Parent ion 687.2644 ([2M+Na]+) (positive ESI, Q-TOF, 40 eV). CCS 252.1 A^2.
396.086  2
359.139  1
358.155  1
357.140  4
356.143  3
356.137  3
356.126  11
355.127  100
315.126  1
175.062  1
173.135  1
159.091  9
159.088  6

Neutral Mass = 332.1372
Formula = C17H20N2O5
Fragments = 355.127 C17H20N2NaO5+
Rdbe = 9
Smiles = CCC(CC)(CNC(=O)c1ccc2c(c1)C(=O)N(C)C2=O)C(=O)O
Name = 2-ethyl-2-{[(2-methyl-1,3-dioxo-2,3-dihydro-1H-isoindol-5-yl)formamido]methyl}butanoic acid
